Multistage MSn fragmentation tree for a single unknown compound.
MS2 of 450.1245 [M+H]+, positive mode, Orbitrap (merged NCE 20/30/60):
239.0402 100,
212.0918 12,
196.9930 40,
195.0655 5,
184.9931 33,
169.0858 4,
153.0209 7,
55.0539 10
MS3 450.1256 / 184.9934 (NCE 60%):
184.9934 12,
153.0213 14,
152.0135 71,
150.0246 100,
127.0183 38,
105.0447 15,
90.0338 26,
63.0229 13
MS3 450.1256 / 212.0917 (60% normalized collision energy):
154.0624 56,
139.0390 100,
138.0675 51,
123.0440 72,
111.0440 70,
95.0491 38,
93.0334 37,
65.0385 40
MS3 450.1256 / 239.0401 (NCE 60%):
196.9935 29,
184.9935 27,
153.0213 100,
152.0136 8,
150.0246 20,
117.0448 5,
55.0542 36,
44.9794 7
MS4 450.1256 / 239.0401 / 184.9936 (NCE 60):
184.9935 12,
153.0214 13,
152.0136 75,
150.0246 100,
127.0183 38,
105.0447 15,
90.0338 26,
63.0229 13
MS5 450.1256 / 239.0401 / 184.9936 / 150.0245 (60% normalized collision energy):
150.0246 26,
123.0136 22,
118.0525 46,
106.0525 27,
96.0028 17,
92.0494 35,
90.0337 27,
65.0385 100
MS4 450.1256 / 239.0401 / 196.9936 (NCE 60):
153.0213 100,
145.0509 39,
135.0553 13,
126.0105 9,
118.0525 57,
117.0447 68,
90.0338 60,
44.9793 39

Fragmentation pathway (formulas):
C21H25ClN3O4S+, minus C14H19NO4 gives C7H6ClN2S+
C21H25ClN3O4S+, minus C11H11ClN2S gives C10H14NO4+
C21H25ClN3O4S+, minus C10H13NO4 gives C11H12ClN2S+, minus C4H6 gives C7H6ClN2S+, minus Cl gives C7H6N2S+
C21H25ClN3O4S+, minus C10H13NO4 gives C11H12ClN2S+, minus C3H6 gives C8H6ClN2S+
Formula: C21H24ClN3O4S
Name: N-{[3-chloro-2-(pyrrolidin-1-yl)phenyl]carbamothioyl}-3,4,5-trimethoxybenzamide
Smiles: COc1cc(C(=O)NC(=S)Nc2cccc(Cl)c2N2CCCC2)cc(OC)c1OC
